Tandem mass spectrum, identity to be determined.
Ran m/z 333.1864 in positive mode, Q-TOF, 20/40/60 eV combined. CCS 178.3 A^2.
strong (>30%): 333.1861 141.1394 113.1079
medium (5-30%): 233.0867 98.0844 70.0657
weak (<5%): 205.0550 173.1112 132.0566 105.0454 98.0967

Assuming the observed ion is [M+H]+, M is 333.1864 - 1.0073 = 332.1791 Da.
Candidate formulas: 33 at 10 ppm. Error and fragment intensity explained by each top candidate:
C17H30Cl2N2 +1.6 ppm, 97%
C16H24N6S +2.4 ppm, 100%
C14H26FN4O2P +4.2 ppm, 98%
C13H22F2N6O2 +5.7 ppm, 98%
Note: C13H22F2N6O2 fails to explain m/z 173.1112, but C16H24N6S accounts for it as C8H17N2S+.
Of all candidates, C16H24N6S explains the product ions best (+2.4 ppm, RDBE 8).
Fragment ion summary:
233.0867 C11H13N4S+, loss of C5H12N2
205.0550 C9H9N4S+, loss of C7H16N2
141.1394 C8H17N2+, loss of C8H8N4S
113.1079 C6H13N2+, loss of C10H12N4S
98.0844 C5H10N2+, loss of C11H15N4S
70.0657 C4H8N+, loss of C12H17N5S
Bond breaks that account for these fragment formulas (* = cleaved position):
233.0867 *CCCSc1nnc(-c2ccccn2)n1C
205.0550 *CSc1nnc(-c2ccccn2)n1C
141.1394 *CCCN1CCN(C)CC1
113.1079 *CN1CCN(C)CC1
Candidate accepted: CN1CCN(CCCSc2nnc(-c3ccccn3)n2C)CC1, C16H24N6S.
